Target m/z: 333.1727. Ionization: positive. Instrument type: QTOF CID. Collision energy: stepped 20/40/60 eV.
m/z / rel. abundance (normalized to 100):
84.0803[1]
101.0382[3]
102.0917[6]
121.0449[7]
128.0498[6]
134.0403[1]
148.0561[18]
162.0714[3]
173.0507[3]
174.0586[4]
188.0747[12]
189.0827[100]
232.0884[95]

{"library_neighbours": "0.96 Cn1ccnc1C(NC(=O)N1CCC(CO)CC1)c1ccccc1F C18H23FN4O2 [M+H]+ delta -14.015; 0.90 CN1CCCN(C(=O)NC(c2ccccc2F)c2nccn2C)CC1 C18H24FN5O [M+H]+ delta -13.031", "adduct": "[M+H]+", "candidate_formulas": "C18H25N2O2P (+0.2 ppm), C9H23ClF2N8O (+0.8 ppm), C11H27Cl2FN6 (-1.2 ppm), C17H21FN4O2 (+1.7 ppm), C12H21F5N4O (+5.6 ppm); 42 CHNOPSFCl formulas within 10 ppm", "formula": "C17H21FN4O2", "fragments": "232.0884 C12H11FN3O+; 189.0827 C11H10FN2+; 188.0747 C11H9FN2+; 174.0586 C10H7FN2+; 102.0917 C5H12NO+", "groups": "alcohol, urea, benzene ring, piperidine, imidazole, aryl fluoride", "smiles": "Cn1ccnc1C(NC(=O)N1CCC(O)CC1)c1cccc(F)c1"}
